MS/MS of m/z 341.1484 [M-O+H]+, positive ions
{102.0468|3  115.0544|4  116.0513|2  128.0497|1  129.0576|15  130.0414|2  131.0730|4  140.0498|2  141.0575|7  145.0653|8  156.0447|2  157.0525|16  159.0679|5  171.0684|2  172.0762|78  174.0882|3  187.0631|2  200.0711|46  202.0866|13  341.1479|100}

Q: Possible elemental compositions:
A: C19H20N2O5 (-3.3 ppm), C10H22FN6O5P (-3.6 ppm), C15H21F5N2S (+4.1 ppm); 80 CHNOPSFCl formulas within 10 ppm
Q: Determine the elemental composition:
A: C19H20N2O5
Q: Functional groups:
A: carboxylic acid; amide; lactam; benzene ring; furan
Q: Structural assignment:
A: c1ccoc1CN1CC(C(=O)NC(CC(=O)O)c2ccccc2)CC1=O
Q: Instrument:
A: Bruker timsTOF Pro 2
Q: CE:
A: stepped 20/40/60 eV
Q: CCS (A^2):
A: 175.9
